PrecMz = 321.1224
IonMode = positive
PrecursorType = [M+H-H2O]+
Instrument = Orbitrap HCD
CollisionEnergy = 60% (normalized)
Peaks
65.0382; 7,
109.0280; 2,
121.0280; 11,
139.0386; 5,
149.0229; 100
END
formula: C19H18N2O4
smiles: Cn1ccc2cc(C(O)CNC(=O)c3ccc4c(c3)OCO4)ccc21
